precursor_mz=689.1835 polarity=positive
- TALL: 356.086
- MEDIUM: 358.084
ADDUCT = [2M+Na]+
NEUTRAL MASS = 333.0970
FORMULA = C16H19N3OS2
INSTRUMENT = Bruker timsTOF Pro 2
COLLISION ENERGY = 20/40/60 eV combined
CCS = 238.5
